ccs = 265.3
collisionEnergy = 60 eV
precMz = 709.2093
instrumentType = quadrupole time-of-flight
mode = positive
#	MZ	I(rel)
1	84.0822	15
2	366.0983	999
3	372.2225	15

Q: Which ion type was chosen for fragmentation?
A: [2M+Na]+
Q: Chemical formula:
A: C15H21NO6S
Q: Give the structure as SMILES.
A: COc1cc(C)c(S(=O)(=O)N2CCCCC2C(=O)O)cc1OC
